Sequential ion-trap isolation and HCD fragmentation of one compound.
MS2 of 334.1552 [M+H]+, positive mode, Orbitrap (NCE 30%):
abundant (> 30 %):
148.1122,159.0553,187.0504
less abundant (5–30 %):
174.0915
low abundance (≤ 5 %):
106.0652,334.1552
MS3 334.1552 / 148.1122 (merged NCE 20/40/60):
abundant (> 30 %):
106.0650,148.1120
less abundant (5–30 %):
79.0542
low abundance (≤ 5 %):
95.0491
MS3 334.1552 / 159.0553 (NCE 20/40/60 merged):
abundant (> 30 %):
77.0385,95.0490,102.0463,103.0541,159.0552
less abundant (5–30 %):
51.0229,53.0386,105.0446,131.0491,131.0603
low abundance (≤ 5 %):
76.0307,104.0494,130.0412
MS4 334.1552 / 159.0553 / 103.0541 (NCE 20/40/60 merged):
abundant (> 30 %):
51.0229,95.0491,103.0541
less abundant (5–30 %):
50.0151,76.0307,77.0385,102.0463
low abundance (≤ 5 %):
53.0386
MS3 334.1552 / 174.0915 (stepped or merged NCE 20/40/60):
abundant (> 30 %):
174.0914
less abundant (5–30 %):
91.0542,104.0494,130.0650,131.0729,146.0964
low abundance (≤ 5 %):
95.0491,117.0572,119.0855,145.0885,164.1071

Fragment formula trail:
C20H20N3O2+, minus C10H6N2O2 gives C10H14N+
C20H20N3O2+, minus C11H13NO gives C9H7N2O+, minus CN2O gives C8H7+
C20H20N3O2+, minus C9H8N2O gives C11H12NO+
Which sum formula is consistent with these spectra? C20H19N3O2
Enter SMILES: CC1Cc2ccccc2N(C(=O)Cc2n[nH]c(=O)c3ccccc23)C1
